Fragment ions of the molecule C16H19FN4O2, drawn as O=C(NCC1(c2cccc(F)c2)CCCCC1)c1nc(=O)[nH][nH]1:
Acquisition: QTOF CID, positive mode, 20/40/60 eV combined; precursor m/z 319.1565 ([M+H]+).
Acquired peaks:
        mz norm. int. assignment
   83.0301          6
  103.0550          6
  109.0455         67     C7H6F+
  112.0148        100  C3H2N3O2+
  123.0612         14     C8H8F+
  129.0414         79  C3H5N4O2+
  135.0609          6     C9H8F+
  319.1572         71 C16H20FN4O2+
CCS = 175.7
